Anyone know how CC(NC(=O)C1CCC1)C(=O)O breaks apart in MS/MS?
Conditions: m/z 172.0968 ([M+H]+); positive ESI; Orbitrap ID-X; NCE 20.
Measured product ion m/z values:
44.049:17[C2H6N+] 55.054:100[C4H7+] 83.049:17[C5H7O+] 90.055:22[C3H8NO2+] 126.091:3[C7H12NO+]
